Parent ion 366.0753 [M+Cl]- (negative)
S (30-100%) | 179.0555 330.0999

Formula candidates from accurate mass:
C13H13F4N5O (+0.8 ppm), C10H14F5N5O2 (-2.6 ppm), C9H21N3O8S (+2.9 ppm), C11H18FN7S2 (+3.0 ppm); 31 CHNOPSFCl formulas within 5 ppm
MolecularFormula:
C13H13F4N5O
Enter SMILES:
Cc1cccc(NC(=O)NC(C)c2nc(C(F)(F)F)n[nH]2)c1F
Instrument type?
Orbitrap ID-X
Which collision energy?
NCE 15%
